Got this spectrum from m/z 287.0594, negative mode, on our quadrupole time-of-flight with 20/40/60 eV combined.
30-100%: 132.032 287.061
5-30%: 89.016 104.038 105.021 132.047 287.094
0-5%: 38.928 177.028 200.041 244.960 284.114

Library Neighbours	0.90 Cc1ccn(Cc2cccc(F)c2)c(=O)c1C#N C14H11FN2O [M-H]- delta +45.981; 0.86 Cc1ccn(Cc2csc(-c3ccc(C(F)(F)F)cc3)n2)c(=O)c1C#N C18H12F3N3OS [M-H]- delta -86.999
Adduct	[M-H]-
Candidate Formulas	C15H13ClN2O2 (+0.4 ppm), C8H10ClFN8O (+5.8 ppm), C16H8N4O2 (+6.8 ppm); 52 CHNOPSFCl formulas within 10 ppm
Formula	C15H13ClN2O2
Fragments	132.047 C8H6NO-, 132.032 C7H4N2O-, 104.038 C6H4N2-
Smiles	COc1ccc(Cl)c(Cn2ccc(C)c(C#N)c2=O)c1
